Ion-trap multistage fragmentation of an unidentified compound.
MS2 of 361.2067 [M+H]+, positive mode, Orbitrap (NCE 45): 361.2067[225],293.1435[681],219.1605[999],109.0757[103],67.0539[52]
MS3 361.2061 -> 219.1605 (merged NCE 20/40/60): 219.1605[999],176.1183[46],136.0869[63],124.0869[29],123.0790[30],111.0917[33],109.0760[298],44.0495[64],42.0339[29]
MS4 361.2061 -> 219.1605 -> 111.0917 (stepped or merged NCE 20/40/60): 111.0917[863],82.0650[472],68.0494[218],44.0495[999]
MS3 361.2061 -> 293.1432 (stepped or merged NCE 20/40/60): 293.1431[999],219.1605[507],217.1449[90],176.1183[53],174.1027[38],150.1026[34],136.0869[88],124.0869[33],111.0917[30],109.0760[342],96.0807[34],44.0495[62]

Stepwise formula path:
C19H29N4OS+ -(C7H10OS)-> C12H19N4+ -(C6H8N2)-> C6H11N2+
C19H29N4OS+ -(C5H8)-> C14H21N4OS+
So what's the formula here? C19H28N4OS
Q: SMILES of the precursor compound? Cc1ncnc(N2CC3CN(C(=O)CSC4CCCC4)CC3C2)c1C
